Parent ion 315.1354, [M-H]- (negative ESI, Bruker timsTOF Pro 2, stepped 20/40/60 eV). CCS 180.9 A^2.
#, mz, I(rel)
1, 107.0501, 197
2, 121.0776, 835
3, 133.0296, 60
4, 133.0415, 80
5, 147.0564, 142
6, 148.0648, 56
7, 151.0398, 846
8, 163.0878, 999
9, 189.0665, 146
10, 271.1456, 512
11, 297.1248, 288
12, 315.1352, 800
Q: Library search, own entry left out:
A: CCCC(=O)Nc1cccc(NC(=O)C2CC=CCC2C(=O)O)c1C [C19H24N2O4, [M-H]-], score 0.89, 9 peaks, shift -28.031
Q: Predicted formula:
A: C17H20N2O4
Q: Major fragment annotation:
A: 163.0878 C9H11N2O-; 151.0398 C8H7O3-; 121.0776 C7H9N2-
Q: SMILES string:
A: CC(=O)Nc1cc(NC(=O)C2CC=CCC2C(=O)O)ccc1C
